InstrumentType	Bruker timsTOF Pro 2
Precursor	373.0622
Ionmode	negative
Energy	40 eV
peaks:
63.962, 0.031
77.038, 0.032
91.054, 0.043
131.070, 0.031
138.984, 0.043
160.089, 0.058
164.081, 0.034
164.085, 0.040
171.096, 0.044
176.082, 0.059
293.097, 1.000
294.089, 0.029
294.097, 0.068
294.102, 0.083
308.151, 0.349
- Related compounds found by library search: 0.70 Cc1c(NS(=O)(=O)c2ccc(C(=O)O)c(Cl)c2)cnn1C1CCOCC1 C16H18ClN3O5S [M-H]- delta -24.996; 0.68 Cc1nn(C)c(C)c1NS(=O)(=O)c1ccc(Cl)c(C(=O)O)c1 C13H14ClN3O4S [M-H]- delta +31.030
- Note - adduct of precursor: [M-H]-
- What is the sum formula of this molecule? C15H19ClN2O5S
- Calculated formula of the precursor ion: C15H18ClN2O5S-
- In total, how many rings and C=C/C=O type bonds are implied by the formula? 7
- Detected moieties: carboxylic acid; tertiary amine; sulfonamide; benzene ring; morpholine; aryl chloride
- Report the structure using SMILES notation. O=C(O)c1ccc(S(=O)(=O)NCC2(N3CCOCC3)CC2)cc1Cl
- Name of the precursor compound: 2-chloro-4-({[1-(morpholin-4-yl)cyclopropyl]methyl}sulfamoyl)benzoic acid
